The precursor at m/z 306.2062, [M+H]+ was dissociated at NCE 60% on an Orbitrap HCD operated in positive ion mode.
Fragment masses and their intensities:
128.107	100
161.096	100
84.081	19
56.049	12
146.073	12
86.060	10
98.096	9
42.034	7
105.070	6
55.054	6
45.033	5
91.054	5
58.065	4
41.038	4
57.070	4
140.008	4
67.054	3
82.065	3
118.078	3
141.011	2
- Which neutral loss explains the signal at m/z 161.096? C7H15NO2
- Suggest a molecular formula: C18H27NO3
- Tentative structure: CC(CN1CCOCC1)OC(=O)c1ccc(C(C)(C)C)cc1
